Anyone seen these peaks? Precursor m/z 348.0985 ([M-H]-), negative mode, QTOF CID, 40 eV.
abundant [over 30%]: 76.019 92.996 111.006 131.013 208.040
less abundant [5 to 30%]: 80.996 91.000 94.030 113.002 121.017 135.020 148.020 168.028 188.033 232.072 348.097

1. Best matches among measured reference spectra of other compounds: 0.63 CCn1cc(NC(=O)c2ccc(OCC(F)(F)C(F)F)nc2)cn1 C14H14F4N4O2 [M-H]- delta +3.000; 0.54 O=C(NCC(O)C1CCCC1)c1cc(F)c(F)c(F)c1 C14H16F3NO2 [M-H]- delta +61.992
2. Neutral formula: C14H15F4N3O3
3. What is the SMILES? CN1CC(NC(=O)c2ccc(OCC(F)(F)C(F)F)nc2)CC1=O
